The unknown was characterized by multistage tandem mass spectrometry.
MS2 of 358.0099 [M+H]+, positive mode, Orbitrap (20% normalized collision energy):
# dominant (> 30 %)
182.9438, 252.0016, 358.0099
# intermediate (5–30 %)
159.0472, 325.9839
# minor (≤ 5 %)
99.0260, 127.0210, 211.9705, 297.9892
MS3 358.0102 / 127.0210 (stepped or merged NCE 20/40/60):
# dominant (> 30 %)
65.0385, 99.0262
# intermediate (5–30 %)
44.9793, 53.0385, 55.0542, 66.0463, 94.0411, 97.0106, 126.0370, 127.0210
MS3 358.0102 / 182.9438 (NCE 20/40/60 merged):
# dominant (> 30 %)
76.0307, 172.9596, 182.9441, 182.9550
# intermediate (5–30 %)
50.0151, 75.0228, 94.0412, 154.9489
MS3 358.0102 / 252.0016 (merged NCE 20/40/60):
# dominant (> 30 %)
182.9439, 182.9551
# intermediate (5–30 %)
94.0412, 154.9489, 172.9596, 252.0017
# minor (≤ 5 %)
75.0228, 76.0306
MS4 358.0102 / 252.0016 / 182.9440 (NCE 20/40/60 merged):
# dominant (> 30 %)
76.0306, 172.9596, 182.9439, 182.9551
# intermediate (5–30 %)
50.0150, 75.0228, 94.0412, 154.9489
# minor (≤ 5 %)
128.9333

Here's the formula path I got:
C14H17BrNO3S+, minus C8H10BrNO2 gives C6H7OS+
C14H17BrNO3S+, minus C7H13NO2S gives C7H4BrO+
C14H17BrNO3S+, minus C3H6O2S gives C11H11BrNO+, minus C4H7N gives C7H4BrO+
1. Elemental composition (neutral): C14H16BrNO3S
2. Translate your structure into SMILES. C1C(SCC(=O)OC)CCN1C(=O)c1cccc(Br)c1
